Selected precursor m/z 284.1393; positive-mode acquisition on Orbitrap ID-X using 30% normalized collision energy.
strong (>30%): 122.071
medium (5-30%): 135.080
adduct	[M+H-H2O]+
formula	C16H19N3O3
smiles	CCc1onc(C)c1NC(=O)N1CCc2ccc(O)cc2C1
